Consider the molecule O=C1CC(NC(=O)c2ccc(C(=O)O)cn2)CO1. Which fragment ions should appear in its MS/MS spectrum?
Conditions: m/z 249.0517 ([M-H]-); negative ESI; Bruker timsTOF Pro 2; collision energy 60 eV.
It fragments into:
-----
m/z 78.033 (6)
m/z 103.030 (20)
m/z 117.045 (25)
m/z 119.025 (40)
m/z 121.040 (23)
m/z 133.039 (3)
m/z 141.047 (3)
m/z 145.040 (100)
-----
